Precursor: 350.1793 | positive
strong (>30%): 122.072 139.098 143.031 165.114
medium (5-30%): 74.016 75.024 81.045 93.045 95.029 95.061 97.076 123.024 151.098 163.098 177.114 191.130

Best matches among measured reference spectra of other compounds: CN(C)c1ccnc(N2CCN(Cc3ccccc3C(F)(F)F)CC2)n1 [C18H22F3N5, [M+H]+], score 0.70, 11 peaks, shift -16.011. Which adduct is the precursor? [M+H]+. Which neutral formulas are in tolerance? C14H22F3N5O2 (-1.5 ppm), C17H21F2N5O (+1.7 ppm), C9H25F2N7O3S (+3.6 ppm), C14H28ClN5OS (+4.9 ppm), C16H29ClFN3S (-9.9 ppm); 39 CHNOPSFCl formulas within 10 ppm. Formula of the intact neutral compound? C17H21F2N5O. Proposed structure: c1c(CN2CCN(c3ccnc(N(C)C)n3)CC2)cc(F)c(O)c1F. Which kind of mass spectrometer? Bruker timsTOF Pro 2. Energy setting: 60 eV. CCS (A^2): 188.2.
